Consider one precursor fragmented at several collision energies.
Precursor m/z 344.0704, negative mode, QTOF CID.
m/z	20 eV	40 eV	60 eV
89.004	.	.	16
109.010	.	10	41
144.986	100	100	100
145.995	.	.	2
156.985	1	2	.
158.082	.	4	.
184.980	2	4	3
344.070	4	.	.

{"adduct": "[M-H]-", "fragments": "144.986 C6H3ClFO-; 109.010 C6H2FO-", "formula": "C15H17ClFNO5", "smiles": "O=C(O)CN(C(=O)COc1ccc(F)c(Cl)c1)C1CCOCC1"}
